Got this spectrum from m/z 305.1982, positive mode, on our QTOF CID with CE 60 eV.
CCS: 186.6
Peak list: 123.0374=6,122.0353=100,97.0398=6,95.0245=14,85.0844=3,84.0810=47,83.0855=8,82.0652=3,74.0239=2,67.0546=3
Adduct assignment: [M+H]+. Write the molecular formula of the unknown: C16H24N4O2. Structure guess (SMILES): O=C(Nc1ccncn1)N1CCC(OCC2CCCC2)CC1.
